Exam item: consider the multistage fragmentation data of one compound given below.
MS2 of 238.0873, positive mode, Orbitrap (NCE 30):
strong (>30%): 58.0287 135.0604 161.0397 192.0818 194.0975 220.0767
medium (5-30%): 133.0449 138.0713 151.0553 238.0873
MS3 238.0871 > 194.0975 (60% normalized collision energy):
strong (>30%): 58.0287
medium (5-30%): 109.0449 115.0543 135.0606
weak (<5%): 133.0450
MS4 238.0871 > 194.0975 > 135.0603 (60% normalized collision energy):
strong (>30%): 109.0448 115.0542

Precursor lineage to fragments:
C12H13FNO3+ -(CO2)-> C11H13FNO+ -(C2H5NO)-> C9H8F+
Q: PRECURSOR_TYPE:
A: [M+H]+
Q: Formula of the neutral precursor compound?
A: C12H12FNO3
Q: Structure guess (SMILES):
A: CN1C(=O)CC(C(=O)O)C1c1ccc(F)cc1
